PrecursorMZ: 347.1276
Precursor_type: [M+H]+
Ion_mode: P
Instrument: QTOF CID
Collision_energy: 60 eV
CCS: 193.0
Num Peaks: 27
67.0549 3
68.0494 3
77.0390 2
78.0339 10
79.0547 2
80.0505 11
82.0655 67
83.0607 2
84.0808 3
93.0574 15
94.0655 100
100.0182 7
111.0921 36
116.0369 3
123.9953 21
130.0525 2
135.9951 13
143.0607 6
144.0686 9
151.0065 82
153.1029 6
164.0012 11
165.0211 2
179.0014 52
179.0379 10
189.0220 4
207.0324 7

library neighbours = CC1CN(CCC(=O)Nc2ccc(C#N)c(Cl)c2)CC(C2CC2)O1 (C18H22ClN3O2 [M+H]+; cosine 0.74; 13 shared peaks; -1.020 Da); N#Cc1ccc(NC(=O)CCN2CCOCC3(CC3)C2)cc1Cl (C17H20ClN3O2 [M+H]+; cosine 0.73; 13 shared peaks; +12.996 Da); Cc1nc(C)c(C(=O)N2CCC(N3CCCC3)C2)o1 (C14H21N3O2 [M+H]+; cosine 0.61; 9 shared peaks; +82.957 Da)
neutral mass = 346.1197
candidate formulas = C17H19ClN4O2 (+1.9 ppm), C15H24ClN2O3P (-2.8 ppm), C9H23ClN6O4S (+3.8 ppm); 89 CHNOPSFCl formulas within 10 ppm
formula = C17H19ClN4O2
groups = amide, lactam, tertiary amine, nitrile, benzene ring, pyrrolidine, aryl chloride
smiles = N#Cc1ccc(NC(=O)CCN2C3CCC2CC(=O)NC3)cc1Cl
